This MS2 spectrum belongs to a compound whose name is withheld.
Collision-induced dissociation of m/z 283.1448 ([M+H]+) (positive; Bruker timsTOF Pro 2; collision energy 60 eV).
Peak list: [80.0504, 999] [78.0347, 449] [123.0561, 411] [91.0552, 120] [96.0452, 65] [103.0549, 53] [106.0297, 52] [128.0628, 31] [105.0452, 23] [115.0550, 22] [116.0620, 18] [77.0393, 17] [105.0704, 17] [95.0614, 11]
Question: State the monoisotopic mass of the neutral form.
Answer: 282.1368
Question: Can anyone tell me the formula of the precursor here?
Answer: C17H19N2O2+
Question: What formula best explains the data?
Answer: C17H18N2O2
Question: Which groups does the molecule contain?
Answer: amide; benzene ring; pyridine
Question: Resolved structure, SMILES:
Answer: c1ccncc1C(=O)NC1(c2ccccc2)CCOCC1
